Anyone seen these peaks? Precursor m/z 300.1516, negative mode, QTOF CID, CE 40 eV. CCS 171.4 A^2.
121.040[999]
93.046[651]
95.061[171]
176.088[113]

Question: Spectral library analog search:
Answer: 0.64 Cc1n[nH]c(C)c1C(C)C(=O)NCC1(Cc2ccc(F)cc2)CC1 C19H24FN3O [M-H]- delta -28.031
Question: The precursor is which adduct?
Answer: [M-H]-
Question: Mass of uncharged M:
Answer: 301.1590
Question: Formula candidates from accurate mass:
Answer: C17H20FN3O (-0.5 ppm), C7H18F3N9O (+0.8 ppm), C16H25ClFNO (-6.6 ppm), C10H25FN3O4P (+7.3 ppm), C7H24ClN9S (+8.3 ppm); 21 CHNOPSFCl formulas within 10 ppm
Question: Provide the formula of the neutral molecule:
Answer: C17H20FN3O
Question: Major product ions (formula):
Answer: 176.088 C11H11FN-, 121.040 C6H5N2O-, 95.061 C5H7N2-, 93.046 C5H5N2-
Question: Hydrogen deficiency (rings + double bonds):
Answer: 9
Question: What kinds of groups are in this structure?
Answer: amide; benzene ring; pyrazole; aryl fluoride
Question: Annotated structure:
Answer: c1c(CC(=O)N(C)C(c2ccc(F)cc2)C2CC2)n[nH]c1C
Question: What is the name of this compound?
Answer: N-[cyclopropyl(4-fluorophenyl)methyl]-N-methyl-2-(5-methyl-1H-pyrazol-3-yl)acetamide
